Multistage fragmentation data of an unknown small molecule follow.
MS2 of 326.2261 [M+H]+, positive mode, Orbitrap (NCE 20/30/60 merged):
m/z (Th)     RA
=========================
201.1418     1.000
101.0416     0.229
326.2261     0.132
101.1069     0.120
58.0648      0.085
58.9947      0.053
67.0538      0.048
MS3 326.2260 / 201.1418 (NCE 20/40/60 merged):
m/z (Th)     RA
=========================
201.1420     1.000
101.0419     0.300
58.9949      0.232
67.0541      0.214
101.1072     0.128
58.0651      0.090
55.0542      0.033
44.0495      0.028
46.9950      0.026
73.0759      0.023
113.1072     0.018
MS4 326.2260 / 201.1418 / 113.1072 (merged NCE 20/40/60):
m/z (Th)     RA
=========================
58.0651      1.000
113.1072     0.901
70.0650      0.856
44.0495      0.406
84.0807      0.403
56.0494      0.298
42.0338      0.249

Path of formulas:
C17H32N3OS+, minus C7H11NO gives C10H21N2S+, minus C4H8S gives C6H13N2+
Assigned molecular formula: C17H31N3OS. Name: N-cyclohexyl-4-(thian-4-yl)-1,4-diazepane-1-carboxamide. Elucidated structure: O=C(NC1CCCCC1)N1CCCN(C2CCSCC2)CC1.
